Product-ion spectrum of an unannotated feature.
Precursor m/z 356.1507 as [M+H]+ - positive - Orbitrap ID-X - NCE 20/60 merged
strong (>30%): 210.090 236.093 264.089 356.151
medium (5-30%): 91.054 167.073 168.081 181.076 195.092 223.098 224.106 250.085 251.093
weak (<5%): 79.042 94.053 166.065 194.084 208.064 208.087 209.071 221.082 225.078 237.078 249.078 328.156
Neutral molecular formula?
C21H17N5O
Structure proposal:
O=C1Nc2cc3[nH]nc(-c4ccncc4)c3cc2CN1Cc1ccccc1
